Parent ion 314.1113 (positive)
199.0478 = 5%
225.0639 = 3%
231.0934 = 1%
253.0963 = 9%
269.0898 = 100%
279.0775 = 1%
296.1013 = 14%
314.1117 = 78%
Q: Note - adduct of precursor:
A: [M+H]+
Q: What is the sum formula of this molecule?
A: C14H14F3N3O2
Q: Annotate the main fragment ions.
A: 296.1013 C14H13F3N3O+; 269.0898 C13H12F3N2O+; 253.0963 C13H12F3N2+
Q: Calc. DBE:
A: 8
Q: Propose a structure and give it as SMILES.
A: N#Cc1cc(N2CCCC(O)(C(N)=O)C2)ccc1C(F)(F)F
Q: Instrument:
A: Bruker timsTOF Pro 2
Q: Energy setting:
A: 20 eV
Q: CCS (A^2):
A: 164.8
